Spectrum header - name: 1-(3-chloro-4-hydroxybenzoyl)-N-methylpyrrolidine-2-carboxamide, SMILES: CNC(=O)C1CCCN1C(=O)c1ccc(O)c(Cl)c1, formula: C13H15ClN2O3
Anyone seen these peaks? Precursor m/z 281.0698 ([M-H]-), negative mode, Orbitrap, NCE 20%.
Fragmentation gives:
281.070 (999, C13H14ClN2O3-), 245.093 (26, C13H13N2O3-), 126.995 (129, C6H4ClO-)
